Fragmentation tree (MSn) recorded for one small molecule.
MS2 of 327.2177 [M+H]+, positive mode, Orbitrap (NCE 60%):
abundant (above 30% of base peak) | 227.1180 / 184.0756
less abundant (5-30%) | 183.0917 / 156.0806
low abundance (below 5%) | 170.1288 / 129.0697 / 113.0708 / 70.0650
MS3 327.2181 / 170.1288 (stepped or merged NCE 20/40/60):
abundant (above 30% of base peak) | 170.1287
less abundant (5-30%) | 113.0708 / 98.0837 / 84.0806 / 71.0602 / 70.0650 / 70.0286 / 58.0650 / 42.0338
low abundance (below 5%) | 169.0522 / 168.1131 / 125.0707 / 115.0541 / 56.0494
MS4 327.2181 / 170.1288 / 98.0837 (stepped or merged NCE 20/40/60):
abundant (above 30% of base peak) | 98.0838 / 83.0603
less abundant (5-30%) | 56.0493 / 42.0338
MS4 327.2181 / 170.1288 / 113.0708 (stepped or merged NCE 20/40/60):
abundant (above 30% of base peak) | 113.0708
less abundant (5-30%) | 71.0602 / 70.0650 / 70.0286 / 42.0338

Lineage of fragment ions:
C19H27N4O+, minus C11H11N gives C8H16N3O+, minus C3H6NO gives C5H10N2+
C19H27N4O+, minus C11H11N gives C8H16N3O+, minus C3H7N gives C5H9N2O+
Top-ranked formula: C19H26N4O. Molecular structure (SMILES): c1ccccc1-c1cc(C(=O)NCCN2CCN(C)CC2)n(C)c1. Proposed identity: 1-METHYL-N-[2-(4-METHYLPIPERAZIN-1-YL)ETHYL]-4-PHENYL-1H-PYRROLE-2-CARBOXAMIDE.
